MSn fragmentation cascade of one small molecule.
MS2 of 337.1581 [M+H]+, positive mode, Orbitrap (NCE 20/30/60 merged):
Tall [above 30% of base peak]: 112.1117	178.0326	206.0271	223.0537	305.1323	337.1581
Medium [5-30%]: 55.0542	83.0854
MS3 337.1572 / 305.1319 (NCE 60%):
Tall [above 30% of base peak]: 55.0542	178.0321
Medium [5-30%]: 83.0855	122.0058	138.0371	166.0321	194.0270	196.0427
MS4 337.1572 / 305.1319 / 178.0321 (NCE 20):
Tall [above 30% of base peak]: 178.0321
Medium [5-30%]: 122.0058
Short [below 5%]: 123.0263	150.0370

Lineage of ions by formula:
C17H25N2O3S+, minus CH4O gives C16H21N2O2S+, minus C7H13NO gives C9H8NOS+
1. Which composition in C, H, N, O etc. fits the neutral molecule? C17H24N2O3S
2. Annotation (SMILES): COC(=O)c1c(NC(=O)CNC2CCCCC2)sc2c1CCC2
